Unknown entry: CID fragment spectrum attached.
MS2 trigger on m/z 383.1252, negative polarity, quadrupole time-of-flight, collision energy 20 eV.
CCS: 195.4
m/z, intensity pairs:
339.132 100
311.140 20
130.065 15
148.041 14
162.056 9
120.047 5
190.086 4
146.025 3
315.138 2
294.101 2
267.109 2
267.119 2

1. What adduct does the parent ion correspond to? [M-H]-
2. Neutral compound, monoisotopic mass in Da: 384.1321
3. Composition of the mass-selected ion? C20H19N2O6-
4. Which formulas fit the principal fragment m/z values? 311.140 C18H19N2O3-; 162.056 C9H8NO2-; 148.041 C8H6NO2-; 120.047 C7H6NO-
5. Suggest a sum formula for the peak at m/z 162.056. C9H8NO2-
6. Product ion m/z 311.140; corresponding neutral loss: C2O3
7. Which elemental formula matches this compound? C20H20N2O6
8. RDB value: 12
9. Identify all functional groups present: carboxylic acid; amide; lactam; methoxy; benzene ring
10. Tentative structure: COc1ccc(CNC(=O)CN2C(=O)C(C)Oc3ccccc32)cc1C(=O)O
